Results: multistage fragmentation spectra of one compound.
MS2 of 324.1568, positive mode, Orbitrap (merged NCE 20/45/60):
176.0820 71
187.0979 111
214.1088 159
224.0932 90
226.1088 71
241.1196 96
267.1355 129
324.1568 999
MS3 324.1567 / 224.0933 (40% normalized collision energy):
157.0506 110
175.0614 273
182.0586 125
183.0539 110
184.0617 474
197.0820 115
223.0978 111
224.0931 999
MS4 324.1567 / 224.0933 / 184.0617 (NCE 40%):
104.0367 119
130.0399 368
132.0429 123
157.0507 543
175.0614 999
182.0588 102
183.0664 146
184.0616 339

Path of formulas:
C16H18N7O+, minus C4H8N2O gives C12H10N5+, minus C3H4 gives C9H6N5+
Note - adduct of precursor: [M+H]+. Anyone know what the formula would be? C16H17N7O. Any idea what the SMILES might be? O=C1NCCC1n1cc(Nc2nccn3nc(C4CC4)cc23)cn1.
